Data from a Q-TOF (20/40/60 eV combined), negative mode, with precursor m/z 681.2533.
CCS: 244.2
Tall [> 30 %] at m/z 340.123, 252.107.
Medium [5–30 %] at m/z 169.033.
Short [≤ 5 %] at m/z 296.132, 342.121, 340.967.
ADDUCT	[2M-H]-
FORMULA	C16H23NO5S
SMILES	Cc1cc(S(=O)(=O)N2CCCC(C(C)O)C2)cc(C(=O)O)c1C
